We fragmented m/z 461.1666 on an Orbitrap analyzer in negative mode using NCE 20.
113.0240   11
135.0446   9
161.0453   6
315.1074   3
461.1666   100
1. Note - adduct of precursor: [M-H]-
2. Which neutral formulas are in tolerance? C20H30O12 (+0.3 ppm), C19H32Cl2N6OS (+0.7 ppm), C16H31N8O2PS2 (-2.2 ppm), C13H27F5N4O8 (-2.2 ppm); 130 CHNOPSFCl formulas within 5 ppm
3. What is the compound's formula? C20H30O12
4. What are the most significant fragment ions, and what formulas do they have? 315.1074 C14H19O8-; 161.0453 C6H9O5-; 135.0446 C8H7O2-; 113.0240 C5H5O3-
5. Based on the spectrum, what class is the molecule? Organic oxygen compounds > Organooxygen compounds
6. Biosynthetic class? Shikimates and Phenylpropanoids; Phenylethanoids (C6-C2); Phenylethanoids
7. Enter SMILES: CC1OC(OC2C(O)C(CO)OC(OCCc3ccc(O)c(O)c3)C2O)C(O)C(O)C1O
8. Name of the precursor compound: Verbasoside
9. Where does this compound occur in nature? Rehmannia glutinosa, Barleria strigosa, Phyla dulcis and 3 more
